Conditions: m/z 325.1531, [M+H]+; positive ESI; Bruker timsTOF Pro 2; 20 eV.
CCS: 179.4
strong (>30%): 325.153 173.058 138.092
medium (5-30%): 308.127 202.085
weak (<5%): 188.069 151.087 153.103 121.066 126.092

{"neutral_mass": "324.1449", "formula": "C17H19F3N2O", "precursor_ion": "C17H20F3N2O+", "fragments": "308.127 C17H17F3NO+; 202.085 C10H11F3N+; 188.069 C9H9F3N+; 173.058 C9H8F3+; 138.092 C8H12NO+", "groups": "secondary amine; benzene ring; trifluoromethyl", "smiles": "Cc1cc(C(F)(F)F)ccc1CNCc1noc2c1CCCC2"}
